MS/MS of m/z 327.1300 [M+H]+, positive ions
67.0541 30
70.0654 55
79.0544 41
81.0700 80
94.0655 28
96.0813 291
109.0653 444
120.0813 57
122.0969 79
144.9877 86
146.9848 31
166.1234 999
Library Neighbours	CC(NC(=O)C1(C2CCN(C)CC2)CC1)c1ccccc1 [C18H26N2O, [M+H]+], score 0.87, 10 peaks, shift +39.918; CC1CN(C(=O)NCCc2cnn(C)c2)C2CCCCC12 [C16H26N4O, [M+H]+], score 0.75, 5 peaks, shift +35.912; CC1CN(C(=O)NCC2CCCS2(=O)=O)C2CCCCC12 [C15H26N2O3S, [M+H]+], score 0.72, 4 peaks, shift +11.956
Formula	C16H23ClN2OS
Fragments	166.1234 C10H16NO+; 109.0653 C7H9O+; 96.0813 C6H10N+
Groups	amide, tertiary amine, piperidine, thiophene, aryl chloride
Smiles	C1CC1(C(=O)NCCc1ccc(Cl)s1)C1CCN(C)CC1
Instrument	Bruker timsTOF Pro 2
Collision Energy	40 eV
Ccs	170.6
